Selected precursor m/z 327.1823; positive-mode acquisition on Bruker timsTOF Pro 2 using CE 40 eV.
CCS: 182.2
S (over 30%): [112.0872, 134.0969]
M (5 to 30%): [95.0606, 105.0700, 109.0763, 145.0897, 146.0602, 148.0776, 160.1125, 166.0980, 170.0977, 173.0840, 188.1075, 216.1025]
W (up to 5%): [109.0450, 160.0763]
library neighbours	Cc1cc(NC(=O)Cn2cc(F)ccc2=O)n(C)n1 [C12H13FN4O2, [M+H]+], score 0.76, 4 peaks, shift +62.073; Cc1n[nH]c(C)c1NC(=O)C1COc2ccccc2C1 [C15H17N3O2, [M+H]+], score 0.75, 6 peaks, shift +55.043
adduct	[M+H]+
formula	C18H22N4O2
precursor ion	C18H23N4O2+
fragments	216.1025 C13H14NO2+, 188.1075 C12H14NO+, 173.0840 C9H9N4+, 166.0980 C8H12N3O+, 146.0602 C9H8NO+, 134.0969 C9H12N+, 112.0872 C5H10N3+, 105.0700 C8H9+
smiles	N(C(=O)C1CC(=O)N(c2cccc(C)c2C)C1)c1[nH]nc(C)c1C
